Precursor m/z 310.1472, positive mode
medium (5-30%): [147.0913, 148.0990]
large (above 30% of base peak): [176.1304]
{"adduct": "[M+H]+", "candidate_formulas": "C14H17F2N5O (-0.6 ppm), C17H16FN5 (+3.1 ppm), C13H24FNO4S (-3.5 ppm), C13H21F2NO5 (+3.7 ppm); 13 CHNOPSFCl formulas within 5 ppm", "formula": "C14H17F2N5O", "smiles": "c1(CNc2nnc(C(F)F)o2)cc(C)nc(N2CCCC2)c1", "instrument": "Orbitrap ID-X", "collision_energy": "60% (normalized)"}
